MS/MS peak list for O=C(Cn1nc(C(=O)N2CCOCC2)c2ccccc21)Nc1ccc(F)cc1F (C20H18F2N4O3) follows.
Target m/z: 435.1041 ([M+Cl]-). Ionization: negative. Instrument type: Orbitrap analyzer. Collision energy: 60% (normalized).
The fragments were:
102.0343 5 C7H4N-
116.0135 4 C7H2NO-
117.0451 4 C7H5N2-
128.0310 2 C6H4F2N-
129.0451 8 C8H5N2-
130.0528 2 C8H6N2-
136.0196 100
147.0555 13 C8H7N2O-
154.0102 3
157.0399 3 C9H5N2O-
230.0924 8 C12H12N3O2-
